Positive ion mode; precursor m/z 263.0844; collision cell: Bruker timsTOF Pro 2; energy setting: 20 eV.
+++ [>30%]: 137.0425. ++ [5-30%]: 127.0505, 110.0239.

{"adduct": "[M+H]+", "formula": "C13H14N2O2S", "smiles": "Cc1ocnc1C(=O)NC1CCCc2sccc21"}
